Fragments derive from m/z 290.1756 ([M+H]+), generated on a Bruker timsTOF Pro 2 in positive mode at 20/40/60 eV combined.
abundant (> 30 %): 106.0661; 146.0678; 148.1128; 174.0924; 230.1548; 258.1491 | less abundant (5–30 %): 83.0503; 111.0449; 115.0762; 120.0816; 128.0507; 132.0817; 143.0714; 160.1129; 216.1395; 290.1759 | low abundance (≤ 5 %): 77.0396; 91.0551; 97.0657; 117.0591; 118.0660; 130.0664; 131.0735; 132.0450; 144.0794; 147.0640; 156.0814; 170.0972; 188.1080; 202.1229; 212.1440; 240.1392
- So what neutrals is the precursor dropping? CH4O (methanol) to 258.1491
- Molecular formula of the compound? C17H23NO3
- Compute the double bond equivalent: 7
- Groups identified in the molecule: ester; amide; methoxy; benzene ring
- Resolved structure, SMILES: COC(=O)CCCCC(=O)N1CCC(C)c2ccccc21
- Can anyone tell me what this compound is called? methyl 6-(4-methyl-1,2,3,4-tetrahydroquinolin-1-yl)-6-oxohexanoate
